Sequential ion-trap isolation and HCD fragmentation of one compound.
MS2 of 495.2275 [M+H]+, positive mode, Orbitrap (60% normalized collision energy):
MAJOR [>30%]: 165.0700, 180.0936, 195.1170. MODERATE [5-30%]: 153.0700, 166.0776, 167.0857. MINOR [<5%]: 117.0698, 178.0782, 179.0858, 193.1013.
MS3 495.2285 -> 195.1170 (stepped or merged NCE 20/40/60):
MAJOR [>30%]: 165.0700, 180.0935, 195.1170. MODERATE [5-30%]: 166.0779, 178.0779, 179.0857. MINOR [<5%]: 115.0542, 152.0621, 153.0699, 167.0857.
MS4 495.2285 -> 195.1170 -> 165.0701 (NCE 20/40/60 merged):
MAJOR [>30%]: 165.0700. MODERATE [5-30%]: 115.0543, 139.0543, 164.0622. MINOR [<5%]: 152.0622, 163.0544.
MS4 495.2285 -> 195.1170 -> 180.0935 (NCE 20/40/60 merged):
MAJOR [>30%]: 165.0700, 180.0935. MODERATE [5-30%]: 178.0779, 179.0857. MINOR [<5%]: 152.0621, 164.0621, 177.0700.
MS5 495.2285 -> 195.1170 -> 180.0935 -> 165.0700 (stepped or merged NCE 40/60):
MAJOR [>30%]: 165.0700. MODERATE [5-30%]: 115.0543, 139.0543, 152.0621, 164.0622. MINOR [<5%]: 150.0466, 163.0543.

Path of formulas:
C31H31N2O4+ -(C16H16N2O4)-> C15H15+ -(C2H6)-> C13H9+
C31H31N2O4+ -(C16H16N2O4)-> C15H15+ -(CH3)-> C14H12+ -(CH3)-> C13H9+
Formula: C31H30N2O4
Smiles: o1c(C(O)c2c(C)noc2C)cc2cc(CC(=O)NC(c3ccccc3)c3ccc(C)cc3C)ccc12
